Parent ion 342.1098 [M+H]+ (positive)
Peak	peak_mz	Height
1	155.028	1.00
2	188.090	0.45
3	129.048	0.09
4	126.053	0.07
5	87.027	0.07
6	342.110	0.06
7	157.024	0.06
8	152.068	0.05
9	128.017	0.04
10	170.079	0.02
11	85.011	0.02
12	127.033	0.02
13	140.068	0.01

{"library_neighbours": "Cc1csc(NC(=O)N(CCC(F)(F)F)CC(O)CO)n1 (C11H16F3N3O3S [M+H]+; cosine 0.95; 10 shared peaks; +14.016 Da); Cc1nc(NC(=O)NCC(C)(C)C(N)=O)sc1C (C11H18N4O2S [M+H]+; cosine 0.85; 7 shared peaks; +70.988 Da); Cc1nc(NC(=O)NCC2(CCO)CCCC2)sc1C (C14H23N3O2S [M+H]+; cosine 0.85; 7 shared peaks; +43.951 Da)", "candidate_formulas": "C12H18F3N3O3S (+1.3 ppm), C9H18Cl2FN9 (-6.2 ppm), C11H16N7O4P (+7.0 ppm); 76 CHNOPSFCl formulas within 10 ppm", "formula": "C12H18F3N3O3S", "fragments": "188.090 C6H13F3NO2+, 155.028 C6H7N2OS+, 152.068 C6H9F3N+, 129.048 C5H9N2S+, 126.053 C4H7F3N+", "groups": "alcohol, urea, thiazole, trifluoromethyl", "smiles": "Cc1nc(NC(=O)N(CCC(F)(F)F)CC(O)CO)sc1C", "instrument": "Bruker timsTOF Pro 2", "collision_energy": "stepped 20/40/60 eV", "ccs": "173.8"}
